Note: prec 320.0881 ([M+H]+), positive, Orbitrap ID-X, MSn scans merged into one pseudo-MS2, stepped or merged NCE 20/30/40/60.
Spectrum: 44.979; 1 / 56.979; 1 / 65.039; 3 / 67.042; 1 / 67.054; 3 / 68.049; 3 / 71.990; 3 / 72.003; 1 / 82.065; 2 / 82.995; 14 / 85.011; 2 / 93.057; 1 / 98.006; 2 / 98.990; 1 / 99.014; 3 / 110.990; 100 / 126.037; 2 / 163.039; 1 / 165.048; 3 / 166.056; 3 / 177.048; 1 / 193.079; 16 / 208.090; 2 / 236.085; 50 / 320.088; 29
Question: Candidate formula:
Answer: C15H17N3OS2
Question: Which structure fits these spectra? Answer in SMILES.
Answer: s1cccc1C(=O)N1CCC(c2nnc(C3CC3)s2)CC1
